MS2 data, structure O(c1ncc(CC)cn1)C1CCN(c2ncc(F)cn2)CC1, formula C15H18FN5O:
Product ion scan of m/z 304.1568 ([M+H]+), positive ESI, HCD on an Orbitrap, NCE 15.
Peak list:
126.0458:14.6
178.0775:10.3
180.0930:100.0
